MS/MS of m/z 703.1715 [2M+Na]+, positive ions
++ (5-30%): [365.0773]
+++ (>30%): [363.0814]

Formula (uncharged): C15H20N2O3S2
Which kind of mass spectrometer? Bruker timsTOF Pro 2
Collision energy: 20 eV
CCS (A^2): 256.4
